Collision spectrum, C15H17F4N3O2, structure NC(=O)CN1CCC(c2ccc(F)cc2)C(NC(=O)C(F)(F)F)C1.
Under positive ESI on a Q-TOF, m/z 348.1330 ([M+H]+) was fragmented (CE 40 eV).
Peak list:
No.	m/z (Th)	Height	Annotation
1	303.112	55	C14H15F4N2O+
2	260.070	9	C12H10F4NO+
3	190.103	43	C12H13FN+
4	181.059	8	C6H8F3N2O+
5	177.096	9
6	161.077	9	C11H10F+
7	147.061	100
8	127.055	6	C10H7+
